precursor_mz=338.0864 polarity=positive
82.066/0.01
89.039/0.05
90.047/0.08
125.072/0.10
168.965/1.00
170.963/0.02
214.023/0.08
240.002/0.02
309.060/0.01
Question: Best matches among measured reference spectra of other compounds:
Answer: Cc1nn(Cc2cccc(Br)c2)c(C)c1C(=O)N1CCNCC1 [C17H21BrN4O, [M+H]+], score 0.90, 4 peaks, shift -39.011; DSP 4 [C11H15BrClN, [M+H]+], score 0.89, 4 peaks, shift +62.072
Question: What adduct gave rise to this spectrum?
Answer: [M+H]+
Question: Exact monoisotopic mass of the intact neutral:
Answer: 337.0790
Question: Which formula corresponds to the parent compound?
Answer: C15H20BrN3O
Question: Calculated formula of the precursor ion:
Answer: C15H21BrN3O+
Question: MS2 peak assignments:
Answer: 214.023 C9H13BrN+; 168.965 C7H6Br+; 125.072 C6H9N2O+
Question: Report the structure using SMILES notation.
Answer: CCN(Cc1ccccc1Br)C(=O)NC1C2CNCC21
Question: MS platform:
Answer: Bruker timsTOF Pro 2
Question: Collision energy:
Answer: 20/40/60 eV combined
Question: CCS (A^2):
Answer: 168.1
